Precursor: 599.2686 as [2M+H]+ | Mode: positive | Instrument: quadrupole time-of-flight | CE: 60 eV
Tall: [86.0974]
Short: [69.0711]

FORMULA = C13H21N3O3S
SMILES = CC(C)(C)C(N)C(=O)Nc1cc(C)cc(S(N)(=O)=O)c1
